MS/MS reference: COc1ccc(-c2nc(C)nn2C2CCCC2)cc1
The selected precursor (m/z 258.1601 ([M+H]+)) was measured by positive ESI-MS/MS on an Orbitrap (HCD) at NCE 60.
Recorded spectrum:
Strong: [147.0788 / 175.0739 / 190.0973]
Medium: [42.0337 / 57.0445 / 95.0488 / 122.0597 / 134.0474 / 134.0597 / 149.0706]
Weak: [69.0696 / 106.0522 / 125.0594]
